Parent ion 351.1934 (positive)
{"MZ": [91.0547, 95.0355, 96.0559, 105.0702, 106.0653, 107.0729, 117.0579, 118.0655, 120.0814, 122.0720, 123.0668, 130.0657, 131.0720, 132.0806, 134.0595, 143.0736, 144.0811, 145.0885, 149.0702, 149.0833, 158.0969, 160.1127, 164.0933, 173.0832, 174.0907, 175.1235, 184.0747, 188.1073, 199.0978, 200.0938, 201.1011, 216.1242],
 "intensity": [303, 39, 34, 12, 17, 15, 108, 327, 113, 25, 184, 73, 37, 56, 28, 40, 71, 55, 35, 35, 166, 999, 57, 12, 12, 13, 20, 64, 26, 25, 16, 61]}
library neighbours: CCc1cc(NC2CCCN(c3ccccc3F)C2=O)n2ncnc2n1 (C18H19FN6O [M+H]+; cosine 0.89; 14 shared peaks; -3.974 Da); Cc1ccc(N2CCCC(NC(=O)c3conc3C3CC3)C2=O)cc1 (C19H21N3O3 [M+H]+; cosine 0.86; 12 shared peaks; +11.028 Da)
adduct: [M+H]+
neutral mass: 350.1855
candidate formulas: C17H31ClO5 (+0.3 ppm), C19H22N6O (+1.8 ppm), C18H26N2O5 (+5.6 ppm), C14H28FN4O3P (-6.2 ppm), C16H32ClN2O2P (-8.2 ppm); 43 CHNOPSFCl formulas within 10 ppm
formula: C19H22N6O
precursor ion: C19H23N6O+
fragments: 160.1127 C11H14N+; 158.0969 C11H12N+; 144.0811 C10H10N+; 130.0657 C9H8N+; 120.0814 C8H10N+; 118.0655 C8H8N+; 117.0579 C8H7N+; 91.0547 C7H7+
groups: lactam; benzene ring; pyrimidine
name: 3-({5-ethyl-[1,2,4]triazolo[1,5-a]pyrimidin-7-yl}amino)-1-(4-methylphenyl)piperidin-2-one
smiles: CCc1cc(NC2CCCN(c3ccc(C)cc3)C2=O)n2ncnc2n1
instrument: Bruker timsTOF Pro 2
collision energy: 60 eV
ccs: 191.4
